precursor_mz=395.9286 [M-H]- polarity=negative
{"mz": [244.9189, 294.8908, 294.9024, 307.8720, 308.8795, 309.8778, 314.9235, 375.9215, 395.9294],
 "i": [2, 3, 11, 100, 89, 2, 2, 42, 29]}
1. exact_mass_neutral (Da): 396.9366
2. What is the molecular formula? C11H10BrF2N3O2S2
3. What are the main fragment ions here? 375.9215 C11H8BrFN3O2S2-
4. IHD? 7
5. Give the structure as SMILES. CC(C)c1nnc(NS(=O)(=O)c2cc(F)c(Br)cc2F)s1
6. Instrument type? Bruker timsTOF Pro 2
7. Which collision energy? 20 eV
8. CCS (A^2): 232.7
